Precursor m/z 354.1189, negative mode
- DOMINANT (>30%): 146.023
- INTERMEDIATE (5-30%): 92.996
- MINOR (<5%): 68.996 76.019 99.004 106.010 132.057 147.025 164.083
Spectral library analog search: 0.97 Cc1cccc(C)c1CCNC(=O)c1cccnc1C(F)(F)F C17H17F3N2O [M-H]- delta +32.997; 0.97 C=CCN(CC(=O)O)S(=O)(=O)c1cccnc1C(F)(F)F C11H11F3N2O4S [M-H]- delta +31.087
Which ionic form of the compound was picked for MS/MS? [M-H]-
Which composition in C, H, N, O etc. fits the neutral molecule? C15H16F3N5O2
PRECURSOR_FORMULA: C15H15F3N5O2-
Key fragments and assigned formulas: 146.023 C6H3F3N-
Which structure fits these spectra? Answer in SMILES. COCc1nc2n(n1)CC(NC(=O)c1cccnc1C(F)(F)F)CC2
Which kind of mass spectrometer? Bruker timsTOF Pro 2
CE: 60 eV
Collision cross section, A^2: 180.6
